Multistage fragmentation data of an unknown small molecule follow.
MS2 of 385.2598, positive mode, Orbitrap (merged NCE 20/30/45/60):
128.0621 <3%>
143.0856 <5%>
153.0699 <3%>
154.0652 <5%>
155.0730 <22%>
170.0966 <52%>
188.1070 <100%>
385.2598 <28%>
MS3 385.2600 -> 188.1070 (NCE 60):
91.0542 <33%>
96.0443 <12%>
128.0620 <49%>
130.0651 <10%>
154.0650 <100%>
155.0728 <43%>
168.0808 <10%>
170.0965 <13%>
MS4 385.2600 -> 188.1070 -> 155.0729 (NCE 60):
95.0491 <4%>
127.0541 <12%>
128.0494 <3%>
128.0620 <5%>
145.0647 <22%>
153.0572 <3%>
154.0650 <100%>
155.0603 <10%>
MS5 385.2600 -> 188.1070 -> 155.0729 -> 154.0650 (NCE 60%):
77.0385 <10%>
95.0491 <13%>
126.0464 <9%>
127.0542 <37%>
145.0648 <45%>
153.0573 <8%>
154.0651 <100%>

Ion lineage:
C22H33N4O2+ -(C10H19N3O)-> C12H14NO+ -(CH5O)-> C11H9N+ -(H)-> C11H8N+
1. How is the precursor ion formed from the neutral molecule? [M+H]+
2. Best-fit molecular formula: C22H32N4O2
3. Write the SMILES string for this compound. Cc1ccc(N2CCCC2)c(C(=O)NC2CCN(C3CCN(C)C3=O)CC2)c1
